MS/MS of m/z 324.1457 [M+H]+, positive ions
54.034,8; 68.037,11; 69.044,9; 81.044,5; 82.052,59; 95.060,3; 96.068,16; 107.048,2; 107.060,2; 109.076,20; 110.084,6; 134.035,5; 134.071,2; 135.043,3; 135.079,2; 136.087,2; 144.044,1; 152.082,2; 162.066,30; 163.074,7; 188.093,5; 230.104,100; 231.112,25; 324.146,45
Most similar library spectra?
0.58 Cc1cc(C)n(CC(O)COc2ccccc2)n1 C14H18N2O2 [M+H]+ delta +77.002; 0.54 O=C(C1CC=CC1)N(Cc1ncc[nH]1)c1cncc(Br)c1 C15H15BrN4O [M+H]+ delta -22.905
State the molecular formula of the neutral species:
C17H17N5O2
Peak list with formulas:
230.104 C11H12N5O+, 162.066 C8H8N3O+, 82.052 C4H6N2+
Molecular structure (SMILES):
N#Cc1nc(COc2ccccc2)oc1NCCCn1ccnc1
Which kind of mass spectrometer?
Orbitrap ID-X
Which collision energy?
merged NCE 20/30/60
